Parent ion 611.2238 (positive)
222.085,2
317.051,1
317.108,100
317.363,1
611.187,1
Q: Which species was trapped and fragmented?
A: [2M+Na]+
Q: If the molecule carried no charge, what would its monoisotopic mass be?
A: 294.1180
Q: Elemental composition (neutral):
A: C15H16F2N2O2
Q: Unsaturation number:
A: 8
Q: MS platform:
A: Bruker timsTOF Pro 2
Q: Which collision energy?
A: 20 eV
Q: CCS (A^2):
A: 289.2
